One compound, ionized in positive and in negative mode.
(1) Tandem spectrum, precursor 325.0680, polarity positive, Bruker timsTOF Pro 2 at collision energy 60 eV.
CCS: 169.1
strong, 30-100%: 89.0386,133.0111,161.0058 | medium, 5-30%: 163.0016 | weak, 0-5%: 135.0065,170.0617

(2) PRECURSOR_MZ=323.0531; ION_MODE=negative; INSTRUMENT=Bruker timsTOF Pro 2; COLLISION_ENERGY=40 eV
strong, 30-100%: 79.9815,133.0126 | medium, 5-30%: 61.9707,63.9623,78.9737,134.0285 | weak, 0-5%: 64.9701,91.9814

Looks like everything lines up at 324.0607 from 325.0680 as [M+H]+, 324.0604 from 323.0531 as [M-H]- neutral.
Formula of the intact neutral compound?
C14H16N2O3S2
MS2 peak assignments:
from the [M+H]+ precursor, 161.0058 C9H5OS+, 133.0111 C8H5S+
2D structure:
NS(=O)(=O)CC1CCN(C(=O)c2cc3ccccc3s2)C1
Identify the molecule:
[1-(1-benzothiophene-2-carbonyl)pyrrolidin-3-yl]methanesulfonamide
